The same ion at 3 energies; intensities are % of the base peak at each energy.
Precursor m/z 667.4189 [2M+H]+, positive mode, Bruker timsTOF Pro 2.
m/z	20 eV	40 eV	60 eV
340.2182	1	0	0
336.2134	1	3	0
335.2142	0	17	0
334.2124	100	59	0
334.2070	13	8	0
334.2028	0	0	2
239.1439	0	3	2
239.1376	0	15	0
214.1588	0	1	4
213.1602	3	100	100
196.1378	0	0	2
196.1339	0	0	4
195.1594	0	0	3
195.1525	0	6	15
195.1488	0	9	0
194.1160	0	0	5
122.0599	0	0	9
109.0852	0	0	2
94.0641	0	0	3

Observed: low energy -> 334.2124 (C18H28N3O3+) base peak; high energy -> 213.1602 (C11H21N2O2+) base peak.
Fragments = 334.2124 C18H28N3O3+; 239.1376 C12H19N2O3+; 213.1602 C11H21N2O2+
Formula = C18H27N3O3
Smiles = Cc1cc(C)c(C(=O)N2CCC(CC3OCCC3C(N)=O)CC2)[nH]1
